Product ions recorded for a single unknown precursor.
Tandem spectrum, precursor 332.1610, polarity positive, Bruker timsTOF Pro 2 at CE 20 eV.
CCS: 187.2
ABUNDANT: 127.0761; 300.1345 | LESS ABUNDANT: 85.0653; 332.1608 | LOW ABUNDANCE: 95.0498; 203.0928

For [M+H]+ the neutral molecule weighs 332.1610 - 1.0073 = 331.1537.
A 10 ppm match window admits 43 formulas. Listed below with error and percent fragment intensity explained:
C17H21N3O4 +1.6 ppm, 100%
C14H22FN3O5 -1.9 ppm, 100%
C15H26NO5P -3.4 ppm, 100%
C12H21F4N3O3 +5.5 ppm, 100%
Rather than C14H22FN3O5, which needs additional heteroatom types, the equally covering C17H21N3O4 is selected (+1.6 ppm, RDBE 9).
Explaining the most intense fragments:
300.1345 C16H18N3O3+, loss of methanol (CH4O)
127.0761 C7H11O2+, loss of C10H11N3O2
95.0498 C6H7O+, loss of C11H15N3O3
85.0653 C5H9O+, loss of C12H13N3O3
What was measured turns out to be COCCC1(C(=O)Nc2ccc(OCc3noc(C)n3)cc2)CC1, i.e. C17H21N3O4.
